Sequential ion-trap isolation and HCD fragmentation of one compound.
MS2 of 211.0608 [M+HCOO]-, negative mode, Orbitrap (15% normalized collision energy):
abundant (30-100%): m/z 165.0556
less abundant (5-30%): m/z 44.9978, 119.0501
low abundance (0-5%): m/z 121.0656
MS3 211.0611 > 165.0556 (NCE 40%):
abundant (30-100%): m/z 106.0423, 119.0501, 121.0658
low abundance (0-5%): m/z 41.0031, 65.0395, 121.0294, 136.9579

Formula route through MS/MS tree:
C10H11O5- -(CH2O2)-> C9H9O3-
FORMULA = C9H10O3
SMILES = O=C(O)CCc1cccc(O)c1
